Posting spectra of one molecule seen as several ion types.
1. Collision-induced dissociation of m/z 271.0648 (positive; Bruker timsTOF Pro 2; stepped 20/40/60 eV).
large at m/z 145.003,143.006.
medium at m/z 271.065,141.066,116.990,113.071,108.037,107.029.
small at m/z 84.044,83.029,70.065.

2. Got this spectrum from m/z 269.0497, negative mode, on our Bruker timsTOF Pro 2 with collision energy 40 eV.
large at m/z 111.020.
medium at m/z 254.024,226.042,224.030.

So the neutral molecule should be 270.0575 from 271.0648 as [M+H]+, 270.0570 from 269.0497 as [M-H]-.
1. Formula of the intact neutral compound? C12H12ClFN2O2
2. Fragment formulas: from the [M+H]+ precursor, 143.006 C7H5ClF+, 141.066 C6H9N2O2+, 113.071 C5H9N2O+, 108.037 C7H5F+, 107.029 C7H4F+
3. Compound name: 3-[(4-chloro-3-fluorophenyl)methyl]-5,5-dimethylimidazolidine-2,4-dione
4. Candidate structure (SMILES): CC1(C)NC(=O)N(Cc2ccc(Cl)c(F)c2)C1=O
